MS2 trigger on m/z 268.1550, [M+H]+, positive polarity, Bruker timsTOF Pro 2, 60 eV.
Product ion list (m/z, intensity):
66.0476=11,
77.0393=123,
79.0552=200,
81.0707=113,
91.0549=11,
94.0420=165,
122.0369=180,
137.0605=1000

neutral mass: 267.1471
precursor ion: C14H22NO4+
fragments: 137.0605 C8H9O2+, 122.0369 C7H6O2+, 79.0552 C6H7+
formula: C14H21NO4
rdbe: 5
groups: carboxylic acid, amide, furan
smiles: CCc1cc(C)c(C(=O)N(CC)CC(C)C(=O)O)o1
